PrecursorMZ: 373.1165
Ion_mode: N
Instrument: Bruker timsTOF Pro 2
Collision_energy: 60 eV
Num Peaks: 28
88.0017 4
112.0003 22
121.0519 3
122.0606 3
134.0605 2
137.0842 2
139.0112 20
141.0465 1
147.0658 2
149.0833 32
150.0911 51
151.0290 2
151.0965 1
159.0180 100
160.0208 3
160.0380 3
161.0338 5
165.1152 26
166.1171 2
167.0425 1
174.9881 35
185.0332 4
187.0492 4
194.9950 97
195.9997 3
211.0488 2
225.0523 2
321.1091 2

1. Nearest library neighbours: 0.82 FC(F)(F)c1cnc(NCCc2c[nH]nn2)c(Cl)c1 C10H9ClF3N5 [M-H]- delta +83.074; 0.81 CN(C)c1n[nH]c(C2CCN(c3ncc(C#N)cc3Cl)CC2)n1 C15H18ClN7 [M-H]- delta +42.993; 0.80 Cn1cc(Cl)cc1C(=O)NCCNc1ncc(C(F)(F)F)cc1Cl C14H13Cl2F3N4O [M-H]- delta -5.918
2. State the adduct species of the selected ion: [M-H]-
3. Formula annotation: C15H18ClF3N6
4. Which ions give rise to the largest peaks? 194.9950 C6H3ClF3N2-, 174.9881 C6H2ClF2N2-, 159.0180 C6H2F3N2-, 150.0911 C7H10N4-, 149.0833 C7H9N4-
5. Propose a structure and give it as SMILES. CN(C)c1n[nH]c(C2CCN(c3ncc(C(F)(F)F)cc3Cl)CC2)n1
